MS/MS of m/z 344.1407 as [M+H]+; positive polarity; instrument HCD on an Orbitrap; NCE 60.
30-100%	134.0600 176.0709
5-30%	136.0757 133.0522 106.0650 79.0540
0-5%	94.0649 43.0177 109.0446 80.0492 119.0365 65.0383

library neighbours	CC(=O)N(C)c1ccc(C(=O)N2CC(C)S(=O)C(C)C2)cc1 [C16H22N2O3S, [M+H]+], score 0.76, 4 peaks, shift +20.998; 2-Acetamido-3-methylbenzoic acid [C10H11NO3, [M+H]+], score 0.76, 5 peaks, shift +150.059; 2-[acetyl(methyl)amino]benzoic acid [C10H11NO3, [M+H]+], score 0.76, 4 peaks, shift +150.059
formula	C18H18FN3O3
precursor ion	C18H19FN3O3+
rdbe	11
smiles	Cc1noc(C)c1-c1ccc(CNC(=O)NCc2ccc(F)cc2)o1
